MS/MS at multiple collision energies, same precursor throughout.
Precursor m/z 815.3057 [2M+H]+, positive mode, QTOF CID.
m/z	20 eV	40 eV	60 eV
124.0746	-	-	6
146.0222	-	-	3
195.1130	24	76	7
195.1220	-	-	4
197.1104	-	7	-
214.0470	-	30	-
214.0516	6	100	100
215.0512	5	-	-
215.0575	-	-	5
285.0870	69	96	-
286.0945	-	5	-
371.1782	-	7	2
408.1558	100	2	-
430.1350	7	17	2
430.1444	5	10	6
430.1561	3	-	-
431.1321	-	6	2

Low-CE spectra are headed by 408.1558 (C22H22N3O5+); high-CE spectra are headed by 214.0516 (C12H8NO3+).
Which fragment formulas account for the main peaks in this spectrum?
408.1558 C22H22N3O5+; 285.0870 C15H13N2O4+; 214.0516 C12H8NO3+; 195.1130 C10H15N2O2+
Top-ranked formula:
C22H21N3O5
Candidate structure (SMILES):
COc1ccc(NC(=O)C(C)NC(=O)c2ccccc2NC(=O)c2ccco2)cc1
Name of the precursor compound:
N-[2-({1-[(4-methoxyphenyl)carbamoyl]ethyl}carbamoyl)phenyl]furan-2-carboxamide
